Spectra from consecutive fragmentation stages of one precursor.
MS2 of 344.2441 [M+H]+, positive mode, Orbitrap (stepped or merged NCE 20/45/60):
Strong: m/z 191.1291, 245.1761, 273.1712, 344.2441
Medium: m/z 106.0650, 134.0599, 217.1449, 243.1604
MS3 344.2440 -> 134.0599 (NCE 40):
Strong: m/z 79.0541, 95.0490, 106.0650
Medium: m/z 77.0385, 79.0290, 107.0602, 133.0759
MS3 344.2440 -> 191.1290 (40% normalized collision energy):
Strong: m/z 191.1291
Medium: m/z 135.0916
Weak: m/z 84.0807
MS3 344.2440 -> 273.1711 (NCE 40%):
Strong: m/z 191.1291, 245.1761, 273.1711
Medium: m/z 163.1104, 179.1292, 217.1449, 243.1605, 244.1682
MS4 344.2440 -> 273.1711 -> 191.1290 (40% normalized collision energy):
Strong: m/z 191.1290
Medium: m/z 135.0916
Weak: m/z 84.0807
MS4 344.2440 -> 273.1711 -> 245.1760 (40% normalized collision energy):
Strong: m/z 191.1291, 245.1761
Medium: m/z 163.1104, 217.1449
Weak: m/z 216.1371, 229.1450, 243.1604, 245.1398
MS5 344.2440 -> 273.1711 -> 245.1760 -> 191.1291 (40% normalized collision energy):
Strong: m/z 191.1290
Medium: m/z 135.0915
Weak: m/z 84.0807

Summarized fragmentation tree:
C19H30N5O+ -(C11H22N4)-> C8H8NO+
C19H30N5O+ -(C9H15NO)-> C10H15N4+
C19H30N5O+ -(C4H9N)-> C15H21N4O+ -(C5H6O)-> C10H15N4+
C19H30N5O+ -(C4H9N)-> C15H21N4O+ -(CO)-> C14H21N4+ -(C4H6)-> C10H15N4+
Formula: C19H29N5O
Smiles: O=C(C1CCN(c2cc(N3CCCCC3)ncn2)CC1)N1CCCC1
